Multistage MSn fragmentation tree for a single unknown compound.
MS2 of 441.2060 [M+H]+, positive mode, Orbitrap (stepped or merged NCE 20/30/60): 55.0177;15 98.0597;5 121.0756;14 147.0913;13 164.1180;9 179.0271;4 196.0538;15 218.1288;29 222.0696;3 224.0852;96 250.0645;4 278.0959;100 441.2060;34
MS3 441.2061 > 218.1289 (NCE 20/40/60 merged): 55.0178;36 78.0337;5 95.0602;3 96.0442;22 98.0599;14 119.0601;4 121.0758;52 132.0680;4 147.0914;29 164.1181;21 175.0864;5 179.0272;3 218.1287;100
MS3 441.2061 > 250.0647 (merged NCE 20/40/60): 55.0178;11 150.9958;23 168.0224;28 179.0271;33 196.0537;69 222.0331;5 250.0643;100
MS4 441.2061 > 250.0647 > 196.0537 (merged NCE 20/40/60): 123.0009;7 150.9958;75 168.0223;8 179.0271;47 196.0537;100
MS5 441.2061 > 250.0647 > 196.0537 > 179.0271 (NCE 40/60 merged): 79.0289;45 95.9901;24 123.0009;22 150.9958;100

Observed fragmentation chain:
C22H29N6O2S+ -(C10H13N3OS)-> C12H16N3O+
C22H29N6O2S+ -(C11H17N3)-> C11H12N3O2S+ -(C3H2O)-> C8H10N3OS+ -(H3N)-> C8H7N2OS+
What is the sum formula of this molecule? C22H28N6O2S
Proposed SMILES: CCN(CC)c1nc2ccsc2c(=O)n1CCC(=O)N1CCN(c2ccccn2)CC1
